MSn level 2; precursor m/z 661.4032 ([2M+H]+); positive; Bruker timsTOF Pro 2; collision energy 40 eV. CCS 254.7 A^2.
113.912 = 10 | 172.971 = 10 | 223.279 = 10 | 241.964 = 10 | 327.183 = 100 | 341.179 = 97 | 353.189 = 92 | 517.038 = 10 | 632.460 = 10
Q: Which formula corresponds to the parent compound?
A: C16H30N2O3S
